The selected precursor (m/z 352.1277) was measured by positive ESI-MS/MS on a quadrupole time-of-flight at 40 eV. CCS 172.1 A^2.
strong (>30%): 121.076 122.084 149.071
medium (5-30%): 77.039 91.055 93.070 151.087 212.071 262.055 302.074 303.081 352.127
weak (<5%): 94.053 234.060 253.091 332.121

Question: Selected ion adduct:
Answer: [M+H]+
Question: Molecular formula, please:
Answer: C17H16F3N3O2
Question: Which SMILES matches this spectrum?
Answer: CCc1nnc(C)cc1C(=O)N1CCOc2ccc(C(F)(F)F)cc21
Question: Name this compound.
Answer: 4-(3-ethyl-6-methylpyridazine-4-carbonyl)-6-(trifluoromethyl)-3,4-dihydro-2H-1,4-benzoxazine
